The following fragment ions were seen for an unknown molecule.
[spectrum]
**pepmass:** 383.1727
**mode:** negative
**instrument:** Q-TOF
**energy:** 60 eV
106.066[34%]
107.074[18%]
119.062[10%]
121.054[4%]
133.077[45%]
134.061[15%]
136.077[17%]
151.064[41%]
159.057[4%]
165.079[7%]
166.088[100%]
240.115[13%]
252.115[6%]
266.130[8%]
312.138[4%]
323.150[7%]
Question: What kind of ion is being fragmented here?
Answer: [M-H]-
Question: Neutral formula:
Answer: C20H24N4O4
Question: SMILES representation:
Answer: CCc1[nH]c(C(=O)Nc2cccc(N3CCCNC3=O)c2)c(C)c1C(=O)OC
Question: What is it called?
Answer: methyl 2-ethyl-4-methyl-5-{[3-(2-oxo-1,3-diazinan-1-yl)phenyl]carbamoyl}-1H-pyrrole-3-carboxylate
